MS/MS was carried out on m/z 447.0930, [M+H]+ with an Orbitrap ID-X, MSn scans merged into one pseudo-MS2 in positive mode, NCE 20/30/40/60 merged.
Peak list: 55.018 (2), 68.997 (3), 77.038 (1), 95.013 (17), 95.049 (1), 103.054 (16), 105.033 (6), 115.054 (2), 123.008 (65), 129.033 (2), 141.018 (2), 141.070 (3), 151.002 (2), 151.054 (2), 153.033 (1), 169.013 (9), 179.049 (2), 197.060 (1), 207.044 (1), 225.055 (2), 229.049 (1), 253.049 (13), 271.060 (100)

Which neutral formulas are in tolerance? C21H18O11 (+1.8 ppm), C19H15FN4O8 (-3.7 ppm), C20H13F3N4O5 (+4.3 ppm), C18H10N10O5 (+4.8 ppm), C20H19N2O8P (-4.9 ppm); 182 CHNOPSFCl formulas within 5 ppm
Which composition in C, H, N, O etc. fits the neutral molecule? C21H18O11
Key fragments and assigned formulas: 271.060 C15H11O5+, 253.049 C15H9O4+, 123.008 C6H3O3+, 95.013 C5H3O2+
Losses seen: C6H8O6 (an anhydro-hexuronic acid) to 271.060
Can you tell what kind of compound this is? Phenylpropanoids and polyketides > Flavonoids > Flavonoid glycosides
NP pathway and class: Shikimates and Phenylpropanoids > Flavonoids
Groups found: carboxylic acid; phenol; alcohol; glycoside; benzene ring
Suggested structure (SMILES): OC1C(Oc2cc3oc(-c4ccccc4)cc(=O)c3c(O)c2O)OC(C(=O)O)C(O)C1O
State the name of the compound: Baicalin
The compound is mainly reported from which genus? Scutellaria
